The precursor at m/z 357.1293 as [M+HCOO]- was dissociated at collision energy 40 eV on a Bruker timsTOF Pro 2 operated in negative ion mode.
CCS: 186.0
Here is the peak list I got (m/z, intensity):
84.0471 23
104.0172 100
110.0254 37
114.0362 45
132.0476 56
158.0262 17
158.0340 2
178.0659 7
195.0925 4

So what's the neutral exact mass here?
312.1308
What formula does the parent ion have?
C16H22FN2O4S-
Fragmentation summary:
104.0172 C3H6NOS-; 84.0471 C4H6NO-
Calculated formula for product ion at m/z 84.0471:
C4H6NO-
Loss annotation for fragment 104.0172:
C13H16FNO3
Neutral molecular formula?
C15H21FN2O2S
RDBE:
6
Predicted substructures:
alcohol; urea; thioether; benzene ring; aryl fluoride
Compound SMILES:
O=C(NCCCc1cccc(F)c1)NCC1(O)CCSC1
